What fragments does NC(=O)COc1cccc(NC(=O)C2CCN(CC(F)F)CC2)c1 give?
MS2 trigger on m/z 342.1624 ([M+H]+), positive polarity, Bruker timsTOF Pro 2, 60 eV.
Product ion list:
82.0660 20% "C5H8N+"
91.0552 20%
92.0314 53% "C3H4F2N+"
92.0502 16%
93.0580 34%
94.0471 34% "C3H6F2N+"
106.0658 19%
107.0737 49%
118.0657 40%
120.0626 78% "C5H8F2N+"
138.0717 34% "C8H9FN+"
146.0782 20% "C7H10F2N+"
148.0579 12% "C6H8F2NO+"
148.0939 100% "C7H12F2N+"
158.0778 66% "C8H10F2N+"
176.0885 29% "C8H12F2NO+"
CCS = 173.2
